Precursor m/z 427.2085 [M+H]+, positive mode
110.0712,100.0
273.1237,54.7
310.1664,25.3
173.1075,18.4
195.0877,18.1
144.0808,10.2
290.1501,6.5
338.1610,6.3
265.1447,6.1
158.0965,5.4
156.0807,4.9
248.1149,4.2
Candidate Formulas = C19H34ClF2N2O2P (-0.5 ppm), C21H26N6O4 (-0.8 ppm), C20H34Cl2F2N2O (-0.9 ppm), C18H35FN2O4S2 (-2.4 ppm), C21H29ClF2N4O (+3.4 ppm); 66 CHNOPSFCl formulas within 5 ppm
Formula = C21H26N6O4
Fragments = 310.1664 C17H20N5O+, 273.1237 C15H17N2O3+, 110.0712 C5H8N3+
Smiles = Cc1[nH]c2ccccc2c1CC(NC(=O)C(N)Cc1cnc[nH]1)C(=O)NC(C)C(=O)O
Name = His-[D-2-ME-Trp]-Ala
Instrument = Orbitrap ID-X
Collision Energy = NCE 30
